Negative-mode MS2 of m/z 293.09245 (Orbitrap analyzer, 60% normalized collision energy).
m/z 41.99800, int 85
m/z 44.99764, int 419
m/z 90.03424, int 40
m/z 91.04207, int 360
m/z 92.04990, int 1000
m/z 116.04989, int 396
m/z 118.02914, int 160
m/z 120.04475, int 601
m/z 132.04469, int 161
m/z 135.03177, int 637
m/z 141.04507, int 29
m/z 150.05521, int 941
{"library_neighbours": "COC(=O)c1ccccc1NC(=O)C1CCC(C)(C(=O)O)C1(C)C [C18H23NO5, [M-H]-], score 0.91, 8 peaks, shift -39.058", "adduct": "[M-H]-", "formula": "C17H14N2O3", "groups": "ester; amide; methoxy; benzene ring; indole", "smiles": "COC(=O)c1ccccc1NC(=O)c1c[nH]c2ccccc12", "name": "Cephalandole B"}
